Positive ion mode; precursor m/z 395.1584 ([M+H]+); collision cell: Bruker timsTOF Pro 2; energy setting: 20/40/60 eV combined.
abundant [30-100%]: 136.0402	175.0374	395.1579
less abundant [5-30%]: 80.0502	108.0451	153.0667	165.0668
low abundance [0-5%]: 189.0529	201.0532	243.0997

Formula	C20H21F3N2O3
Smiles	CC1(Cc2ccc(OC(F)(F)F)cc2)CCCN1C(=O)c1ncoc1C1CC1
